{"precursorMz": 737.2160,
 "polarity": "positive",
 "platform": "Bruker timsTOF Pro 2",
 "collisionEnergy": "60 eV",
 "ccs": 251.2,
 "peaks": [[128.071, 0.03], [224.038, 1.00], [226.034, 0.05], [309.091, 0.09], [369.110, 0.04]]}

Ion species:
[2M+H]+
Mass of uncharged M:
368.1042
Formula:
C16H20N2O6S
Can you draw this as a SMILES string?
COC(=O)C1CC(O)CN1C(=O)c1cccc(N2CCCS2(=O)=O)c1
